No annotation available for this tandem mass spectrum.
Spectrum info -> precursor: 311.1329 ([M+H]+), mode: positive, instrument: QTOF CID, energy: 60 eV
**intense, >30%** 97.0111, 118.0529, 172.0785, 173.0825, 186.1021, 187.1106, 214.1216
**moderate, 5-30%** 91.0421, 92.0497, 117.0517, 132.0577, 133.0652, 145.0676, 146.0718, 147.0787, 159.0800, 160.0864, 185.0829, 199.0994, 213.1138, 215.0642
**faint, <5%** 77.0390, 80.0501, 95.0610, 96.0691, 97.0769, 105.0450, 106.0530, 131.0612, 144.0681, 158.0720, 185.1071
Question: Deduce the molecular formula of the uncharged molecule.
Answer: C17H18N4S
Question: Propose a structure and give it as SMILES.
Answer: c1(-c2ccc(NCc3ccsc3)cc2)nnc2n1CCCC2
Question: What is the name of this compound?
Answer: N-[(thiophen-3-yl)methyl]-4-{5H,6H,7H,8H-[1,2,4]triazolo[4,3-a]pyridin-3-yl}aniline
